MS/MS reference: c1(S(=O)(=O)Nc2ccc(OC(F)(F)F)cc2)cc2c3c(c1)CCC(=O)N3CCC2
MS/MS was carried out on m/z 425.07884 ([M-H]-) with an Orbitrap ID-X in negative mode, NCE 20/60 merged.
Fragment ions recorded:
(84.99005 38), (110.04056 2), (175.02418 13), (176.03202 22), (184.07591 4), (186.09158 14), (202.08648 3), (250.05339 89), (292.12083 3), (356.08270 5), (425.07863 100)
